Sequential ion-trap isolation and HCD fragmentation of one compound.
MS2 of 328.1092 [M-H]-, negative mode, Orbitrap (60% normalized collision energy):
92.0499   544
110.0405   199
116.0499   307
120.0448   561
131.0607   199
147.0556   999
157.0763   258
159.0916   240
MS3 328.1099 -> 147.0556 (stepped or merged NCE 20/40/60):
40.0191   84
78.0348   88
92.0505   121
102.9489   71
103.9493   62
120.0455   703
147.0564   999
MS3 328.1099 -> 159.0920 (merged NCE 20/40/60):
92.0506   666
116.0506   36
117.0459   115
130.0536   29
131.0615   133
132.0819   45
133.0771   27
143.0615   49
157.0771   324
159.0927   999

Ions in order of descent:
C17H15FN3O3- -(C9H8FNO2)-> C8H7N2O-
C17H15FN3O3- -(C7H4FNO3)-> C10H11N2-
Which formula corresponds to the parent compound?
C17H16FN3O3
Structure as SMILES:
O=C(O)c1ncccc1C(=O)N1CCN(c2ccccc2F)CC1
